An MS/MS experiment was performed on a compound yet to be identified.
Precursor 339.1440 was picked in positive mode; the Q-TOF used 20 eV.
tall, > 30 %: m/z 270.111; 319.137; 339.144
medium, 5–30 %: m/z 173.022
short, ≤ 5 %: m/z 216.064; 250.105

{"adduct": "[M+H]+", "formula": "C16H17F3N4O", "smiles": "O=C(c1ccc(C(F)F)c(F)c1)N1CCCC(Cn2cncn2)C1", "name": "1-[4-(difluoromethyl)-3-fluorobenzoyl]-3-[(1H-1,2,4-triazol-1-yl)methyl]piperidine"}
